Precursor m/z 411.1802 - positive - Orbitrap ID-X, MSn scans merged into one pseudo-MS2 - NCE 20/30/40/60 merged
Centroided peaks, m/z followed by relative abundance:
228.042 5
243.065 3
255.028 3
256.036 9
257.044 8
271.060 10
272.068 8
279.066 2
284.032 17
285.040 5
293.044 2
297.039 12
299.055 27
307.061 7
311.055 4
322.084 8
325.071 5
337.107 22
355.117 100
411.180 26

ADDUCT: [M+H-H2O]+
FORMULA: C24H28O7
CLASS: Benzopyrans
NP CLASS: Shikimates and Phenylpropanoids; Xanthones; Plant xanthones
GROUPS: phenol, alcohol, methoxy, benzene ring, prenyl
SMILES: COc1c(O)cc2oc3cc(O)c(CCC(C)(C)O)c(O)c3c(=O)c2c1CC=C(C)C
NAME: Cratoxylone
